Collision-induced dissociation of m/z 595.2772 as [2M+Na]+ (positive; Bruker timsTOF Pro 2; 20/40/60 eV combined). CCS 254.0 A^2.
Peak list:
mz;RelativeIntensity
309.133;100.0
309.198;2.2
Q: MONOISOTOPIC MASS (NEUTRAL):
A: 286.1430
Q: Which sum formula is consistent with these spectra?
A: C15H18N4O2
Q: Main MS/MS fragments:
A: 309.133 C15H18N4NaO2+
